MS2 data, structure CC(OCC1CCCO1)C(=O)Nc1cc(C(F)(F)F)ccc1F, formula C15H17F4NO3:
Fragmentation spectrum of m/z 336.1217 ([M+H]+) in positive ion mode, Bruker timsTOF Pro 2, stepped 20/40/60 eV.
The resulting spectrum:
67.055 120
85.065 999
101.060 33
129.091 312
206.059 72
336.121 36
Collision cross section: 172.2
